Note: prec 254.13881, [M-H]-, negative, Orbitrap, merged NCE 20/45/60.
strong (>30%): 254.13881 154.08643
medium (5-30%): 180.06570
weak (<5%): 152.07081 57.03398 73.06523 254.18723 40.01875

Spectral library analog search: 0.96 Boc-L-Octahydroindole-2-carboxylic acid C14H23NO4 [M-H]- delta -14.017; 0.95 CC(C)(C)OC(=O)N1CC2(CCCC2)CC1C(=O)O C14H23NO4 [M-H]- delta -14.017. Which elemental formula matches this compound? C13H21NO4. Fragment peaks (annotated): 180.06570 C9H10NO3-; 154.08643 C8H12NO2-; 152.07081 C8H10NO2-. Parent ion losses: C5H8O2 (a Boc group, as isobutene + CO2) to 154.08643. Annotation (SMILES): CC(C)(C)OC(=O)N1C(C(=O)O)CC2CCCC21.
